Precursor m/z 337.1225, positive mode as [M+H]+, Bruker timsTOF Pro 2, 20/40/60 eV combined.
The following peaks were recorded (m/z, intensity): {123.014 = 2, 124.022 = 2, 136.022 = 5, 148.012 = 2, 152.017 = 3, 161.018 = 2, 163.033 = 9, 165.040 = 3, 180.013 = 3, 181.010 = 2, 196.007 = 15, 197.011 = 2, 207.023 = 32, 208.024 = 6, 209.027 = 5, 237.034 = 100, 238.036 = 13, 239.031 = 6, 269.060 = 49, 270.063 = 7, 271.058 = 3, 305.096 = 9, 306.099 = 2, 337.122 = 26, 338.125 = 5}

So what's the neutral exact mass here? 336.1144
Neutral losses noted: CH4O (methanol) to 305.096
Elemental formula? C16H20N2O4S
Which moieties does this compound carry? ester; methoxy; thiophene; pyrimidine
Translate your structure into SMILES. COCc1nc(OC)c2c(C)c(C(=O)OC3CCCC3)sc2n1
